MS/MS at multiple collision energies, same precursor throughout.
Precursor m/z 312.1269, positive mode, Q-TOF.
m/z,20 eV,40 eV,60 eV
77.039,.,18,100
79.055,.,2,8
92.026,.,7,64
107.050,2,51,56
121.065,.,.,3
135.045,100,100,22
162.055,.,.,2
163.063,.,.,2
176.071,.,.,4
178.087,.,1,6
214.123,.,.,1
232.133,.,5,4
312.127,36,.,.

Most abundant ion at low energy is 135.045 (C8H7O2+); at high energy it is 77.039 (C6H5+).
Question: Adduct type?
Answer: [M+H]+
Question: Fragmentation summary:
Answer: 135.045 C8H7O2+; 107.050 C7H7O+; 92.026 C6H4O+; 77.039 C6H5+
Question: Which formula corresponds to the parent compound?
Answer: C15H21NO4S
Question: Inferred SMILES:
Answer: COc1cccc(C(=O)N2CCCC(CS(C)(=O)=O)C2)c1
